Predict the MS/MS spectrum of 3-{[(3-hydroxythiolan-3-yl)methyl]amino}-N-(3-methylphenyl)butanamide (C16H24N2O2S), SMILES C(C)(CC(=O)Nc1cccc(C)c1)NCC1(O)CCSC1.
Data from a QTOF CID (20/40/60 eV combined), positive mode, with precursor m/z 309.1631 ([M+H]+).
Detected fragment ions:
(309.164, 22) | (160.080, 100) |
(150.092, 8) | (142.069, 5) |
(108.082, 3) | (101.043, 32) |
(99.027, 12) | (87.027, 5)
